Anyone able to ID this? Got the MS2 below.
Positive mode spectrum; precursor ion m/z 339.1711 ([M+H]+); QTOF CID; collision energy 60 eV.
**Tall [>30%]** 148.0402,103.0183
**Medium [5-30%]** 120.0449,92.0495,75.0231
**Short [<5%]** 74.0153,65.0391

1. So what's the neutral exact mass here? 338.1630
2. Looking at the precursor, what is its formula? C20H23N2O3+
3. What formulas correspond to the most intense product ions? 148.0402 C8H6NO2+; 120.0449 C7H6NO+; 103.0183 C7H3O+
4. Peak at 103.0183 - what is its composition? C7H3O+
5. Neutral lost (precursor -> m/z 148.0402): C12H17NO
6. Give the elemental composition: C20H22N2O3
7. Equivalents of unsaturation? 11
8. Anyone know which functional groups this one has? amide; alcohol; benzene ring; piperidine
9. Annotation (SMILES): NC(=O)c1ccc(C(=O)N2CCC(c3ccccc3)C(CO)C2)cc1
